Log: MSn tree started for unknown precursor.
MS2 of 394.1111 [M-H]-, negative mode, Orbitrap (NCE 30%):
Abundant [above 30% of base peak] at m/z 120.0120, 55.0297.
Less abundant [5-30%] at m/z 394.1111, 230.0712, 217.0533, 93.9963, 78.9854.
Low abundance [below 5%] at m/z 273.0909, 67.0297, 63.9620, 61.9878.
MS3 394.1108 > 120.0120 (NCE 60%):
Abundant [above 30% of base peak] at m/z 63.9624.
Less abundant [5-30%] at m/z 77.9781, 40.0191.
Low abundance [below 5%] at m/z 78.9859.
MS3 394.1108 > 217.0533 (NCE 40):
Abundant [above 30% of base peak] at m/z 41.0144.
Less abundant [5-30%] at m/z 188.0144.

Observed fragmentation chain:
C17H21ClN5O2S- -(C14H15ClN4)-> C3H6NO2S-
{"formula": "C17H22ClN5O2S", "smiles": "CC(NS(C)(=O)=O)c1nnc(N2CC=C(c3cccc(Cl)c3)CC2)n1C"}
